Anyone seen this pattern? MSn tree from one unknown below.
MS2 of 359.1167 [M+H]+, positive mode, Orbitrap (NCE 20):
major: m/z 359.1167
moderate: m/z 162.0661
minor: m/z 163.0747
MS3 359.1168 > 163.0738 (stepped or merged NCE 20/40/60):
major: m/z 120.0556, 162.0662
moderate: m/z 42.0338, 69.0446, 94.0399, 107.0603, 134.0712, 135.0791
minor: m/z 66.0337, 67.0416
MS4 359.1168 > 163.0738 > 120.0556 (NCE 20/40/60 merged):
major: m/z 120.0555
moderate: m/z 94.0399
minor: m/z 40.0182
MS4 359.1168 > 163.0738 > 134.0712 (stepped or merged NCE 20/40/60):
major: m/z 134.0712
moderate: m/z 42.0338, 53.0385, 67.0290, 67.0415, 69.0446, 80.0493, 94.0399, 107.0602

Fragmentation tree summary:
C17H19N4O3S+ -(C9H10NO2S)-> C8H9N3O+ -(C2H3O)-> C6H6N3+
C17H19N4O3S+ -(C9H10NO2S)-> C8H9N3O+ -(CHO)-> C7H8N3+
{"formula": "C17H18N4O3S", "smiles": "c12nc3cc[nH]n3c(=O)c1CN(S(=O)(=O)c1ccccc1CC)CC2"}
